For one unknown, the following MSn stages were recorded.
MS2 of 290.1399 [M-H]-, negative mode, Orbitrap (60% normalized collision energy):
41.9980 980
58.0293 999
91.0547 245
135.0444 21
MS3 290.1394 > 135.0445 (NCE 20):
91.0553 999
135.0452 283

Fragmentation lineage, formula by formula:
C16H20NO4- -(C8H13NO2)-> C8H7O2-
Q: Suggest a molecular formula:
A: C16H21NO4
Q: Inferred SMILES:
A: O=C(CC1CCCCO1)NCCc1cccc(C(=O)O)c1
